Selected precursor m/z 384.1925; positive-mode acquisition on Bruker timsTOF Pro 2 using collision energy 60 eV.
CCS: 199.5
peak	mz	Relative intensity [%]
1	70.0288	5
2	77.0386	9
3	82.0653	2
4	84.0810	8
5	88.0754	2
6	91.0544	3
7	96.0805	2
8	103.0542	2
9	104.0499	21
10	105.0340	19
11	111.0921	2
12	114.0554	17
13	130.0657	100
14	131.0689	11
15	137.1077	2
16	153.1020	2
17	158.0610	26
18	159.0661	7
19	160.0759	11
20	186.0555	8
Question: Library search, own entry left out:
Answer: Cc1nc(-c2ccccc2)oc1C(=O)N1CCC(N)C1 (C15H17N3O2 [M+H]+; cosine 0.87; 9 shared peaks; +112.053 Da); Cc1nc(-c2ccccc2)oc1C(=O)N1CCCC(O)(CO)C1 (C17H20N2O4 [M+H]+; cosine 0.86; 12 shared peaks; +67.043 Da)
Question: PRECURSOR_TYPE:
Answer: [M+H]+
Question: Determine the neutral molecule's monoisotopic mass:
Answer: 383.1845
Question: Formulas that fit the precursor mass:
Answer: C21H25N3O4 (+1.9 ppm), C17H32F2NO2PS (-1.9 ppm), C12H30N7O3PS (-4.2 ppm), C17H21N9O2 (+8.9 ppm); 69 CHNOPSFCl formulas within 10 ppm
Question: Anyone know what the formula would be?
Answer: C21H25N3O4
Question: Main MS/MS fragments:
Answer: 158.0610 C10H8NO+; 130.0657 C9H8N+; 114.0554 C5H8NO2+; 105.0340 C7H5O+; 104.0499 C7H6N+
Question: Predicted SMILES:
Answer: Cc1nc(-c2ccccc2)oc1C(=O)N1CCCCC1C(=O)N1CCOCC1
Question: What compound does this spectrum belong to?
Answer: 4-[1-(4-methyl-2-phenyl-1,3-oxazole-5-carbonyl)piperidine-2-carbonyl]morpholine
